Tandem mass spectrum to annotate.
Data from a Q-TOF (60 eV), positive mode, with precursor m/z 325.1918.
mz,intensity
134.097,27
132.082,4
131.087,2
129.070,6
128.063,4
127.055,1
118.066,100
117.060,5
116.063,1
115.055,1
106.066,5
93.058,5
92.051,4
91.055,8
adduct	[M+H]+
precursor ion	C20H25N2O2+
formula	C20H24N2O2
rdbe	10
groups	amide; alcohol; benzene ring; pyridine
smiles	CC(CCc1ccncc1)NC(=O)C1(O)CCc2ccccc2C1
